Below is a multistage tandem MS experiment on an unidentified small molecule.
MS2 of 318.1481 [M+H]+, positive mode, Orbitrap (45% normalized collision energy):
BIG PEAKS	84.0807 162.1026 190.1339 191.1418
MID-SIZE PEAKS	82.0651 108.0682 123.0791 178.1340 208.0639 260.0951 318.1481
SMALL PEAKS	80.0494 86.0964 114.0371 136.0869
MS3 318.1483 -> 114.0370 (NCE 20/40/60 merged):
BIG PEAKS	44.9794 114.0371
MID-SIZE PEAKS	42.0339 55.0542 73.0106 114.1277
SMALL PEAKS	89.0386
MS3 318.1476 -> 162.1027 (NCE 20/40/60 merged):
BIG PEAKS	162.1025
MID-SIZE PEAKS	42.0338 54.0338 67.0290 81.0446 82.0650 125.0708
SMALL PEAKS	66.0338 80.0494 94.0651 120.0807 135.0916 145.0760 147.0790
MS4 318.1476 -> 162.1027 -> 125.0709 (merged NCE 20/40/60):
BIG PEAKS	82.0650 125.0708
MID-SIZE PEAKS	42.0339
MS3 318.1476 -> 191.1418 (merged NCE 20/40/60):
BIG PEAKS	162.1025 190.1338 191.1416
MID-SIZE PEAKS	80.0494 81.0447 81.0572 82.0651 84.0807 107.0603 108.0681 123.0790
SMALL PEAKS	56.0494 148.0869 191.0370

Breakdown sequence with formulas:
C16H21ClN5+ -(C7H9ClN2)-> C9H12N3+
C16H21ClN5+ -(C5H4ClN2)-> C11H17N3+
formula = C16H20ClN5
smiles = Cc1cc(CNc2ccc(Cl)cn2)nc(N2CCCCC2)n1
